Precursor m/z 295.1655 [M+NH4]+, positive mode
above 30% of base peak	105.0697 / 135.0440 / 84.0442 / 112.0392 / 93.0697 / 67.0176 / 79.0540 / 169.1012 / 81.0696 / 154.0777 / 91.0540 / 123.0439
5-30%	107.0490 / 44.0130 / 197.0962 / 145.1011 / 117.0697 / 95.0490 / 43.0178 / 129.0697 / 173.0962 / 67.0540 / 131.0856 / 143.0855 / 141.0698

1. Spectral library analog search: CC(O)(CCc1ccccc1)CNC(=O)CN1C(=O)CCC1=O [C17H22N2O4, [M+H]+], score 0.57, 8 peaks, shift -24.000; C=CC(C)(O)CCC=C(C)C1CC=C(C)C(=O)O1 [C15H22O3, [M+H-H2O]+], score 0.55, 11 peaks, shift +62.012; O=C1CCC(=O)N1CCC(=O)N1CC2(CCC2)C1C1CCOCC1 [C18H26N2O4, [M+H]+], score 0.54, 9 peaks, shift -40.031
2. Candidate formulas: C15H19NO4 (+1.0 ppm), C8H19N7O2S (-1.5 ppm), C12H20FNO5 (-3.2 ppm), C9H20N5O3P (+4.7 ppm); 8 CHNOPSFCl formulas within 5 ppm
3. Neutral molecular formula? C15H19NO4
4. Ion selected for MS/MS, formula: C15H23N2O4+
5. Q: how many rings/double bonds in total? 7
6. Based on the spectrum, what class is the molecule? Lipids and lipid-like molecules > Prenol lipids > Terpene lactones
7. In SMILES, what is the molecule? CC(=CC(=O)CC12C(=O)OC3(C)CCC1CC32)C(N)=O
8. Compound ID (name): Pinthunamide
9. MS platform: Orbitrap ID-X
10. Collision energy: NCE 60%
